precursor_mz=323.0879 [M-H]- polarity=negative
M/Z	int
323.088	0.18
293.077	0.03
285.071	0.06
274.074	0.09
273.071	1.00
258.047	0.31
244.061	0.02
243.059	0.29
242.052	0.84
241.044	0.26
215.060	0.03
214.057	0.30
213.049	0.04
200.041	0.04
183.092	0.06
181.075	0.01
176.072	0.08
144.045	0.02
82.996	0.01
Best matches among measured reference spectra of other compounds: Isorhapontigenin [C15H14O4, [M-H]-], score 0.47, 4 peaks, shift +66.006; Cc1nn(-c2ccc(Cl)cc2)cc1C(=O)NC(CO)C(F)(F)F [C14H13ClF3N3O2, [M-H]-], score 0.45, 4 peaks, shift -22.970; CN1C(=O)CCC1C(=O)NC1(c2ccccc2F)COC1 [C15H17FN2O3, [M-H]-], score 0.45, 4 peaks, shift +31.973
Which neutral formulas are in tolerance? C10H21ClN6S2 (-1.8 ppm), C15H17FN2O3S (+2.4 ppm), C10H20N4O4S2 (+8.0 ppm); 77 CHNOPSFCl formulas within 10 ppm
Provide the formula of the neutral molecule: C15H17FN2O3S
Which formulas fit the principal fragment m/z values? 258.047 C13H10N2O2S-, 242.052 C13H10N2OS-, 241.044 C13H9N2OS-, 214.057 C12H10N2S-, 176.072 C10H10NO2-
Can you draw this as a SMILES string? COC(C)(C(=O)Nc1nc(CCO)cs1)c1ccccc1F
Instrument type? Bruker timsTOF Pro 2
Energy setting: 20 eV
Collision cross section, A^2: 176.4
